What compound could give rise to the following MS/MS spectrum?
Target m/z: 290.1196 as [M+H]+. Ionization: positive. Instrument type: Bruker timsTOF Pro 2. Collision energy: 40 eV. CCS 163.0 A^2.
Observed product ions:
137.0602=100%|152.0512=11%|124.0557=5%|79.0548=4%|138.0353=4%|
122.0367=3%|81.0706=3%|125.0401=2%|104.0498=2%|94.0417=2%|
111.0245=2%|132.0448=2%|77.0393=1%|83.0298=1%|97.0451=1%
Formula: C16H16FNO3
Groups: amide; benzene ring; furan; aryl fluoride
Smiles: CCc1cc(C)c(C(=O)N2CCOc3ccc(F)cc32)o1
